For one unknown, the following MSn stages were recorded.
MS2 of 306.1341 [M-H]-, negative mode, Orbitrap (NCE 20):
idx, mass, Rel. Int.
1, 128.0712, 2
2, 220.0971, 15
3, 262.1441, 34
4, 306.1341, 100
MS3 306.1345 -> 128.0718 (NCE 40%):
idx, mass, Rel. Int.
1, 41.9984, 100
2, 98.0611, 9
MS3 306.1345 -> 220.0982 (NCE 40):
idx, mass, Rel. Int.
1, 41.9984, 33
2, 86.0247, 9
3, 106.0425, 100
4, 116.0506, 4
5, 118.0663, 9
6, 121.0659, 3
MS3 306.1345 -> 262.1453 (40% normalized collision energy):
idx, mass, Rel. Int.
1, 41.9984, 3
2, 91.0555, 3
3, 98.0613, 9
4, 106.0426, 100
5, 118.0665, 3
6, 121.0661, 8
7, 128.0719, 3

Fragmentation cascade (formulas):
C16H20NO5- -(C10H10O3)-> C6H10NO2-
C16H20NO5- -(C4H6O2)-> C12H14NO3-
C16H20NO5- -(CO2)-> C15H20NO3-
Question: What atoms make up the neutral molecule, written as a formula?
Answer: C16H21NO5
Question: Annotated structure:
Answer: COc1cc(C(=O)O)ccc1CCNC(=O)C1(C)CCCO1
Question: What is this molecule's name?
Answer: 3-methoxy-4-{2-[(2-methyloxolan-2-yl)formamido]ethyl}benzoic acid
